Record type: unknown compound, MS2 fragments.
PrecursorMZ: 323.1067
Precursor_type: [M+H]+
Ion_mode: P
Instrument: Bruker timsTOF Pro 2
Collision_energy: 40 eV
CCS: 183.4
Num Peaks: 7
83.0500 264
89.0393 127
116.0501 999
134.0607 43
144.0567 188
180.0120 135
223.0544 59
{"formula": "C15H18N2O4S", "groups": "nitrile; sulfonamide; benzene ring; morpholine", "smiles": "Cc1cc(S(=O)(=O)N2CCOCC23CCOC3)ccc1C#N"}
